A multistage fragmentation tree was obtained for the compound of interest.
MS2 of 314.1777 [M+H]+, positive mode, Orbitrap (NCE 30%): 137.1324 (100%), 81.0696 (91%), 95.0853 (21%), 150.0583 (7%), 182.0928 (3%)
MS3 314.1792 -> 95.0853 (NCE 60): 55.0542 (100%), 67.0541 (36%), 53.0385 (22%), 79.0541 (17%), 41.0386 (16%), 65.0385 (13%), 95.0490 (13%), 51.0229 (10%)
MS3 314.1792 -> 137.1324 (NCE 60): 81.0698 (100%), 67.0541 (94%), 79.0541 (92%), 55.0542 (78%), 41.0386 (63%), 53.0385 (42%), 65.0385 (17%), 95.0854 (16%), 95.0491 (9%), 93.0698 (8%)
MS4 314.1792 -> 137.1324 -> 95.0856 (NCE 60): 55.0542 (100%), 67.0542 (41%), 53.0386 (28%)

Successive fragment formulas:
C16H28NO3S+ -(C9H17NO3S)-> C7H11+
C16H28NO3S+ -(C6H11NO3S)-> C10H17+ -(C3H6)-> C7H11+
Q: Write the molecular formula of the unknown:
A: C16H27NO3S
Q: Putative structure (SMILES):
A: O=C(NC1CCS(=O)(=O)CC1)C1CCC2CCCCC2C1
